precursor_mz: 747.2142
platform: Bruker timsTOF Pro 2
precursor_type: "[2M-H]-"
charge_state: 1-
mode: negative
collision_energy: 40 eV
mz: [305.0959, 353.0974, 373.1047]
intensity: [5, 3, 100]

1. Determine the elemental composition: C16H20F2N2O4S
2. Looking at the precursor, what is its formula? C32H39F4N4O8S2-
